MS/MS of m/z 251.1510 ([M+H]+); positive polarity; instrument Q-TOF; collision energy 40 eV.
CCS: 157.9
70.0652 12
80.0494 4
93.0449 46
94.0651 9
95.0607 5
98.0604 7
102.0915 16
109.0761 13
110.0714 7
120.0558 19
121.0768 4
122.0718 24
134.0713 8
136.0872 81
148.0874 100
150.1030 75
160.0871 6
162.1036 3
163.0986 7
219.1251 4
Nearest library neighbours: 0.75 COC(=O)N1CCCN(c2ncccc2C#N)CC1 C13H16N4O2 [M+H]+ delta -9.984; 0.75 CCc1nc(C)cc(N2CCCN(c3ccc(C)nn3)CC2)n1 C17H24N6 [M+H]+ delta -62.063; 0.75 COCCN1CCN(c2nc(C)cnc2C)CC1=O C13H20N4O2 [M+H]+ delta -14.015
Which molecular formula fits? C12H18N4O2
Functional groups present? lactam, methoxy, piperazine, pyrimidine
Translate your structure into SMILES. COCCN1CCN(c2nccc(C)n2)CC1=O
